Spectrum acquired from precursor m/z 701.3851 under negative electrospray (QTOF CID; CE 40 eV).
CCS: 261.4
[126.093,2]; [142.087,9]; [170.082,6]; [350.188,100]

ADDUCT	[2M-H]-
NEUTRAL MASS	351.1958
FORMULA	C18H26FN3O3
PRECURSOR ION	C36H51F2N6O6-
SMILES	CCC(C)N(CC(=O)O)CC(=O)N1CCN(c2ccccc2F)CC1
